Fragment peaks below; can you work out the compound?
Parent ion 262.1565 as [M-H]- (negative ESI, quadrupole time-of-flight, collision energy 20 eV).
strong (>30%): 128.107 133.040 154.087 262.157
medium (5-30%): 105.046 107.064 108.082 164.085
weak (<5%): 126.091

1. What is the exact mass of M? 263.1634
2. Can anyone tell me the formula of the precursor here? C14H20N3O2-
3. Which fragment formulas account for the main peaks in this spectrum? 154.087 C8H12NO2-, 133.040 C7H5N2O-, 128.107 C7H14NO-
4. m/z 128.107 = C7H14NO-
5. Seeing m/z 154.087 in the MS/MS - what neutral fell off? C6H8N2
6. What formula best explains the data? C14H21N3O2
7. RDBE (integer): 6
8. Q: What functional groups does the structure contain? alcohol, urea, pyridine
9. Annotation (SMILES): O=C(NCc1ccncc1)NCC1(O)CCCCC1
10. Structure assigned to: 3-[(1-hydroxycyclohexyl)methyl]-1-[(pyridin-4-yl)methyl]urea
